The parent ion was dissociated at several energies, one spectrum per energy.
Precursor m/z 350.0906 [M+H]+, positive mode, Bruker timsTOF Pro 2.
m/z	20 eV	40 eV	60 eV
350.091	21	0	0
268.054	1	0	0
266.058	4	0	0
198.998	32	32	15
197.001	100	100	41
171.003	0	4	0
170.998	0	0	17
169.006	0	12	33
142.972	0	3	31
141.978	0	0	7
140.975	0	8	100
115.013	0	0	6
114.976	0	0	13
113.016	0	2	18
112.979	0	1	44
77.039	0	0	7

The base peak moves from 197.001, C9H6ClO3+, at the lowest energy to 140.975, C6H2ClO2+, at the highest.
Formula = C16H16ClN3O4
Smiles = Cc1nc(C2CCCN2C(=O)c2cc(Cl)c3c(c2)OCCO3)no1
